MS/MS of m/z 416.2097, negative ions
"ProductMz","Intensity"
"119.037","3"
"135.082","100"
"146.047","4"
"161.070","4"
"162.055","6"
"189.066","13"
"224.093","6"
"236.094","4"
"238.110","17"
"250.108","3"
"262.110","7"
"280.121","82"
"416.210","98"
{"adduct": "[M-H]-", "neutral_mass": "417.2165", "candidate_formulas": "C24H27N5O2 (+1.2 ppm), C16H37ClN3O5P (+2.5 ppm), C18H29F2N5O4 (-4.3 ppm), C17H36ClNO8 (+9.7 ppm); 82 CHNOPSFCl formulas within 10 ppm", "formula": "C24H27N5O2", "precursor_ion": "C24H26N5O2-", "name": "1-[6-(benzylamino)-9H-purin-9-yl]-3-(2,3,6-trimethylphenoxy)propan-2-ol", "smiles": "Cc1ccc(C)c(OCC(O)Cn2cnc3c(NCc4ccccc4)ncnc32)c1C", "instrument": "Bruker timsTOF Pro 2", "collision_energy": "20/40/60 eV combined", "ccs": "208.8"}
